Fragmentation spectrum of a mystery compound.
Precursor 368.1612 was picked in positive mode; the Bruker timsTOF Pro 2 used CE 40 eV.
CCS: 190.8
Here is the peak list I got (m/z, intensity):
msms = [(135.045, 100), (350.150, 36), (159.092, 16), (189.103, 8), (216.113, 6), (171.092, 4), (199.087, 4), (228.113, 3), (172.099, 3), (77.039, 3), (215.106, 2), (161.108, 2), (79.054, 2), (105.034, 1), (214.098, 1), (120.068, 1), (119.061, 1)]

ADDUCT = [M+H]+
NEUTRAL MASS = 367.1532
PRECURSOR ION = C20H22N3O4+
FRAGMENTS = 350.150 C20H20N3O3+; 159.092 C10H11N2+; 135.045 C8H7O2+
NEUTRAL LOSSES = H2O (water) to 350.150
DIAGNOSTIC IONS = 135.045 = methylenedioxybenzyl or methoxybenzoyl, 77.039 = phenyl
FORMULA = C20H21N3O4
RDBE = 12
GROUPS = amide, lactam, aniline nitrogen, benzene ring
SMILES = O=C(CNc1ccccc1N1CCCC1=O)NCc1ccc2c(c1)OCO2
